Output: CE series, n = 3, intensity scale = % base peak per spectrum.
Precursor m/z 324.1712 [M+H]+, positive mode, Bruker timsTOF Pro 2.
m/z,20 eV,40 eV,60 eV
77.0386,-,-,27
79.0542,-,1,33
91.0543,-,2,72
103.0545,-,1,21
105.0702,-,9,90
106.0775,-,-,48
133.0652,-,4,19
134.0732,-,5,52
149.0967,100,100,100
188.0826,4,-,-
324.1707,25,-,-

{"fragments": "149.0967 C10H13O+; 134.0732 C7H8N3+; 133.0652 C9H9O+; 106.0775 C8H10+; 105.0702 C8H9+; 103.0545 C8H7+; 91.0543 C7H7+; 77.0386 C6H5+", "formula": "C19H21N3O2", "smiles": "COc1c(C)cc(CN(C)c2nc3ccccc3c(=O)[nH]2)cc1C"}
